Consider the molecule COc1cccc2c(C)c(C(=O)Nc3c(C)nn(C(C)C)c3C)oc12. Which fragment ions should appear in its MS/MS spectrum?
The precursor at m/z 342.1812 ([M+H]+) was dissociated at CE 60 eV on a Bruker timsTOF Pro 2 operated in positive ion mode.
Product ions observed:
95.061 = 25 [C5H7N2+] | 103.055 = 59 [C8H7+] | 118.042 = 34 [C6H4N3+] | 133.066 = 74 [C9H9O+] | 148.053 = 28 | 174.032 = 26 | 175.039 = 66 [C10H7O3+] | 189.055 = 100 [C11H9O3+]
CCS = 192.9
